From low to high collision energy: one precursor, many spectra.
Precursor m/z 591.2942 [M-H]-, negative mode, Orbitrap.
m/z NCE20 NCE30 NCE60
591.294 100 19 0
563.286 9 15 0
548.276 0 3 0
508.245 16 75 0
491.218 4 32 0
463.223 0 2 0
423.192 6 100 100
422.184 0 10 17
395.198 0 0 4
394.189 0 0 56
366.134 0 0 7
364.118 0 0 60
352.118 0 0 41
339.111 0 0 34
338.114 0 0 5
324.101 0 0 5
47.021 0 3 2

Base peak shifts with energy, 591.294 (C32H35N10O2-) first, then 423.192 (C25H23N6O-) at the top of the ramp.
Dominant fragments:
508.245 C29H30N7O2-, 491.218 C29H27N6O2-, 423.192 C25H23N6O-
What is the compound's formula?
C32H36N10O2
Structural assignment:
CN1CCN(c2ccc3nc(-c4ccc5nc(-c6cccc(OCCCC(=O)NCCCN=[N+]=[N-])c6)[nH]c5c4)[nH]c3c2)CC1
Identity:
Targapremir-210
